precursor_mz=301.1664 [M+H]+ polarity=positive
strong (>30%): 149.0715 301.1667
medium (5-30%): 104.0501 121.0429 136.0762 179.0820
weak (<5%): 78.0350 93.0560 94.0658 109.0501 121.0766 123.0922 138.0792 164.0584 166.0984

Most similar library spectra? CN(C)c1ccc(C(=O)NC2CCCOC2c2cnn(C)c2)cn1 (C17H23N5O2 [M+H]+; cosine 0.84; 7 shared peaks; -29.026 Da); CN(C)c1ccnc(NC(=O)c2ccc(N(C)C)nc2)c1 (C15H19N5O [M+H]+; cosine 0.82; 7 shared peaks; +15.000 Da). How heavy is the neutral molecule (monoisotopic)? 300.1586. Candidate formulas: C16H20N4O2 (+1.7 ppm), C12H25FO7 (+2.3 ppm), C9H25N4O5P (+9.6 ppm); 26 CHNOPSFCl formulas within 10 ppm. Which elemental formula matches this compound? C16H20N4O2. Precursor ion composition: C16H21N4O2+. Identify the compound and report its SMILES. CCc1nc(OC)ccc1NC(=O)c1cnn2c1CCCC2. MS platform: Bruker timsTOF Pro 2. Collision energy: stepped 20/40/60 eV. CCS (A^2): 177.6.
